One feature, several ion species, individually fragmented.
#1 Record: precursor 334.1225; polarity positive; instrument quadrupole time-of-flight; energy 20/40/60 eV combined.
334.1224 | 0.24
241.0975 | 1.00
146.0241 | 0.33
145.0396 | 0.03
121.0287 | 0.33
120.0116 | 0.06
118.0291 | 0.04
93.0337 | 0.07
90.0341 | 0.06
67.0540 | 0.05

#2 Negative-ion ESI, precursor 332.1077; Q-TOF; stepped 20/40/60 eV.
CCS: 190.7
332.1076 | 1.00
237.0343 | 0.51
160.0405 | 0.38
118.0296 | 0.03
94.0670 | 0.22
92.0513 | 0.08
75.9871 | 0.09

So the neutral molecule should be 333.1152 from 334.1225 as [M+H]+, 333.1150 from 332.1077 as [M-H]-.
Q: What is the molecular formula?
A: C16H19N3O3S
Q: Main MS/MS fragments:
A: from the [M-H]- precursor, 237.0343 C10H9N2O3S-; 118.0296 C7H4NO-; 94.0670 C6H8N-; 92.0513 C6H6N-; 75.9871 CH2NOS-
Q: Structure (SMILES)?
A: CS(C)(=O)=NC(=O)c1ccc(NC(=O)C2(C#N)CCCC2)cc1
Q: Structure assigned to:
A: 4-(1-cyanocyclopentaneamido)-N-[dimethyl(oxo)-lambda6-sulfanylidene]benzamide
